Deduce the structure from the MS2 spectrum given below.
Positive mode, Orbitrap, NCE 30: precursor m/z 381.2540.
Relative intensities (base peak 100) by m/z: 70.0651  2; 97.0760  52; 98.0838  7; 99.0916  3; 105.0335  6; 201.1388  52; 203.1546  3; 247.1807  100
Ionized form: [M+H]+. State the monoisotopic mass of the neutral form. 380.2464. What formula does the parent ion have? C24H33N2O2+. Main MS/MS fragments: 247.1807 C15H23N2O+, 201.1388 C13H17N2+, 105.0335 C7H5O+, 98.0838 C5H10N2+, 97.0760 C5H9N2+. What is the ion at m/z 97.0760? C5H9N2+. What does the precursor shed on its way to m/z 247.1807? C9H10O. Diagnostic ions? 105.0335 = benzoyl. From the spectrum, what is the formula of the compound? C24H32N2O2. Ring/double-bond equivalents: 10. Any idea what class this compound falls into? Carbonyl compounds. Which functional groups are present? ketone, tertiary amine, benzene ring, piperazine. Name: Eprazinone. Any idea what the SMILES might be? CCOC(CN1CCN(CC(C)C(=O)c2ccccc2)CC1)c1ccccc1.
